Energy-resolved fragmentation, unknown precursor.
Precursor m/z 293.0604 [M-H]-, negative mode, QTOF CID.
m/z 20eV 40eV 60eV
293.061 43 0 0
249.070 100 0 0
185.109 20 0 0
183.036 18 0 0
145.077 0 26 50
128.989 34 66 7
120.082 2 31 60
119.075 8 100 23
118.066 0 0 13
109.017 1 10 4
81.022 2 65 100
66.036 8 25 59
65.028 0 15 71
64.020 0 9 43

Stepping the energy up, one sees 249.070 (C12H13N2O2S-) lose its lead to 81.022 (C4H3NO-).
formula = C13H14N2O4S
smiles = Cc1ccc(NS(=O)(=O)c2c[nH]c(C(=O)O)c2)cc1C
